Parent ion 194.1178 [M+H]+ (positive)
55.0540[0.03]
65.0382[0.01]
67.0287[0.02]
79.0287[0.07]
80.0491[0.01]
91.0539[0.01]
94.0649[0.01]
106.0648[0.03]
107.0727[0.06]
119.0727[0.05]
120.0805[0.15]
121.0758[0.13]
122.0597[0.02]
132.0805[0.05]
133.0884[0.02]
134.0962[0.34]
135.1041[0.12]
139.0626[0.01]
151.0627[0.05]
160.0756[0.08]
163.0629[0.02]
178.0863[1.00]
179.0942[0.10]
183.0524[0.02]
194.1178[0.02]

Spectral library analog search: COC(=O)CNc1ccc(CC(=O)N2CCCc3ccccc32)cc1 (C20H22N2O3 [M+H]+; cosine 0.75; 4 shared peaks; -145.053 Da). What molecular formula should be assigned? C11H15NO2. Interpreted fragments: 178.0863 C10H12NO2+, 134.0962 C9H12N+, 120.0805 C8H10N+. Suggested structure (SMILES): CCc1nc(C(C)C)ccc1C(=O)O. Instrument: Orbitrap ID-X. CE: NCE 60.
